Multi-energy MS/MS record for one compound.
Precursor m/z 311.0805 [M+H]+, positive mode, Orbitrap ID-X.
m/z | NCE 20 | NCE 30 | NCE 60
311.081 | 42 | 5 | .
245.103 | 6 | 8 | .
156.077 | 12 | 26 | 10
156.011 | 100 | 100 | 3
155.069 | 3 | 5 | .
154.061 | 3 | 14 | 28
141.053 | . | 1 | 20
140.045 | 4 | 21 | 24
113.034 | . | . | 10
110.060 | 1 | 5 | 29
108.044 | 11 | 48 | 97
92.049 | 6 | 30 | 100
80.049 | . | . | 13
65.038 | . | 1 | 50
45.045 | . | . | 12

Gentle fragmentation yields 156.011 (C6H6NO2S+) as the main ion, while stronger fragmentation makes 92.049 (C6H6N+) the main ion.
- For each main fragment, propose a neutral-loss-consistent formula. 156.077 C6H10N3O2+, 156.011 C6H6NO2S+, 154.061 C6H8N3O2+, 141.053 C5H7N3O2+, 140.045 C5H6N3O2+, 92.049 C6H6N+
- Neutral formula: C12H14N4O4S
- Molecule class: Benzenoids > Benzene and substituted derivatives > Benzenesulfonamides
- State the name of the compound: Sulfadoxine
- Structure, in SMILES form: COc1ncnc(NS(=O)(=O)c2ccc(N)cc2)c1OC
